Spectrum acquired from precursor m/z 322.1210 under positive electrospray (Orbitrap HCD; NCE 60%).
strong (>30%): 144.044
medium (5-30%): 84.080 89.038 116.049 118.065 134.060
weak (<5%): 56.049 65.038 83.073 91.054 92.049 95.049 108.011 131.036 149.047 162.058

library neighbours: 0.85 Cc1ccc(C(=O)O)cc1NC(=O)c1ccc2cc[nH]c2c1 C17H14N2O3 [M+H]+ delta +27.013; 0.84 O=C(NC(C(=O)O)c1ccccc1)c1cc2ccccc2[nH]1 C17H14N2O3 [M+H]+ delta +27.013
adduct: [M+H]+
candidate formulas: C14H21ClFNO4 (-1.8 ppm), C7H18ClF2N7O3 (+3.0 ppm), C15H19N3O3S (-3.1 ppm); 27 CHNOPSFCl formulas within 5 ppm
formula: C15H19N3O3S
precursor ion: C15H20N3O3S+
fragments: 162.058 C6H12NO2S+, 144.044 C9H6NO+, 118.065 C8H8N+, 116.049 C8H6N+, 84.080 C5H10N+
diagnostic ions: 84.080 = tetrahydropyridinium (piperidine type)
smiles: CS(=O)(=O)N1CCCC(NC(=O)c2cc3ccccc3[nH]2)C1
